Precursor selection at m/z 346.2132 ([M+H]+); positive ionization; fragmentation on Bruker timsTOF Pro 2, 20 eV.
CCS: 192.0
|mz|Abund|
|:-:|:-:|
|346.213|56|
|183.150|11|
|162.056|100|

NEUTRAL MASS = 345.2052
CANDIDATE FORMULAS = C19H27N3O3 (+2.0 ppm), C14H28ClN7O (+4.5 ppm), C13H29F2N3O5 (-4.6 ppm), C16H31N3O3S (-7.8 ppm); 27 CHNOPSFCl formulas within 10 ppm
FORMULA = C19H27N3O3
FRAGMENTS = 183.150 C10H19N2O+; 162.056 C9H8NO2+
SMILES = c1cc(CN2CCN(C3CCOCC3)CC2C)cc2c1OCC(=O)N2
